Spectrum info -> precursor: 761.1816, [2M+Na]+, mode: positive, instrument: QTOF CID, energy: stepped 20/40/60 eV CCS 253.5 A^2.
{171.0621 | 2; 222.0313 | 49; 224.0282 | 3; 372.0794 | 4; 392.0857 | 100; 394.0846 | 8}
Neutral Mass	369.0959
Formula	C16H17F2N3O3S
Smiles	CC(Sc1nnc(CN2CCCC2=O)o1)c1ccc(OC(F)F)cc1
